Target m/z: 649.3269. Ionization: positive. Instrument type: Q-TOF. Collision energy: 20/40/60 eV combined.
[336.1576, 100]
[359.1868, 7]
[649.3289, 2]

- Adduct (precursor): [2M+Na]+
- Determine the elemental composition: C19H23NO3
- Annotate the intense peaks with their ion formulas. 336.1576 C19H23NNaO3+
